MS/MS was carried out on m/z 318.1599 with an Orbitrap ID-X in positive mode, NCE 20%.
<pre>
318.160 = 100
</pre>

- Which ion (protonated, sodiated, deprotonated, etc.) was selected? [M+H]+
- What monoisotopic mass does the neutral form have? 317.1528
- Possible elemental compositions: C20H19N3O (-0.6 ppm), C12H21ClFN7 (-1.5 ppm), C10H25FN3O5P (+3.3 ppm), C13H16FN9 (+4.3 ppm); 15 CHNOPSFCl formulas within 5 ppm
- What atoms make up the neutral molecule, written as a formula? C20H19N3O
